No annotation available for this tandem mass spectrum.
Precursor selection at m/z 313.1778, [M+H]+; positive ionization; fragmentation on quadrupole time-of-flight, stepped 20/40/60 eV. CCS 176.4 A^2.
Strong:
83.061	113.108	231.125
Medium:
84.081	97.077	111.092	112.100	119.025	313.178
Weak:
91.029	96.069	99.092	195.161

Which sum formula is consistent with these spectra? C16H20N6O. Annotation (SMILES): CCN1CCN(C(=O)c2cc(C#N)c[nH]2)CC1c1nccn1C.
